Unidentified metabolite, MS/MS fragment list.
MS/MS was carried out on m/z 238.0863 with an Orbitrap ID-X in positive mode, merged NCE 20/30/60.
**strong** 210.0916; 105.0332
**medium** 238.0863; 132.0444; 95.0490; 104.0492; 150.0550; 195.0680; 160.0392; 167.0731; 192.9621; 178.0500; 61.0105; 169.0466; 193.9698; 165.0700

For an [M+H-H2O]+ ion, the uncharged species has mass 238.0863 + 17.0033 = 255.0896 Da.
Neutral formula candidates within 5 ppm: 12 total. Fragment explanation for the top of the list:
C15H13NO3 +0.2 ppm, 87%
C6H15FN5O3P -0.3 ppm, 87%
C7H15ClFN5O2 -1.0 ppm, 55%
C9H14N5O2P +4.2 ppm, 43%
C12H14FNO4 -4.3 ppm, 46%
Tied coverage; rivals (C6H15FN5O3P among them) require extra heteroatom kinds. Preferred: C15H13NO3, +0.2 ppm, RDBE 10.
How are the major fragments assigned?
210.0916 C14H12NO+, loss of carbon monoxide (CO)
150.0550 C8H8NO2+, loss of C7H4
132.0444 C8H6NO+, loss of C7H6O
105.0332 C7H5O+, loss of C8H7NO; benzoyl
104.0492 C7H6N+, loss of C8H6O2
Parts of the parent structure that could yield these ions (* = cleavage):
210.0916 *Cc1cccc(C(=O)c2ccccc2)c1N
150.0550 *c1cccc(CC(=O)O)c1N
105.0332 *C(=O)c1ccccc1
104.0492 *Cc1cccc(*)c1N
Assigned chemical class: Benzenoids > Benzene and substituted derivatives > Benzophenones
The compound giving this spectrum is Amfenac, C15H13NO3, SMILES Nc1c(CC(=O)O)cccc1C(=O)c1ccccc1.
